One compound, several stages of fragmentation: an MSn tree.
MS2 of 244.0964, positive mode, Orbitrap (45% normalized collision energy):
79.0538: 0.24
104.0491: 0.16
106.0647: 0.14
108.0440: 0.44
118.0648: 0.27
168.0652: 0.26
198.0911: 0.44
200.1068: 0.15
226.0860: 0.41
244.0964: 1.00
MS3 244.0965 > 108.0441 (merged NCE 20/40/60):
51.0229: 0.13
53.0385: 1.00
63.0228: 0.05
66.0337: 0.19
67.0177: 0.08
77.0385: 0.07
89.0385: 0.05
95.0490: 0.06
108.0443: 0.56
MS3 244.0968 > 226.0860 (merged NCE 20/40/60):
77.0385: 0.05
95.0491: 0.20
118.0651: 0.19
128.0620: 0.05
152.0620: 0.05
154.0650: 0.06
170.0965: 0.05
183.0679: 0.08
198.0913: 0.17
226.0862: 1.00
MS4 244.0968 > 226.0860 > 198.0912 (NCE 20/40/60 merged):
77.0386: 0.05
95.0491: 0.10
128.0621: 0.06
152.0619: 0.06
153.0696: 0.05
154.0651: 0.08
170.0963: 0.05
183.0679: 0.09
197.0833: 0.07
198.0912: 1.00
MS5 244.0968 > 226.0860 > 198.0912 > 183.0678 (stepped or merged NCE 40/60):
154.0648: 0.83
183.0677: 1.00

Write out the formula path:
C14H14NO3+ -(C8H8O2)-> C6H6NO+
C14H14NO3+ -(H2O)-> C14H12NO2+ -(CO)-> C13H12NO+ -(CH3)-> C12H9NO+
ADDUCT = [M+H]+
FORMULA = C14H13NO3
SMILES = Cc1cc(=O)n(-c2ccccc2)c(C)c1C(=O)O
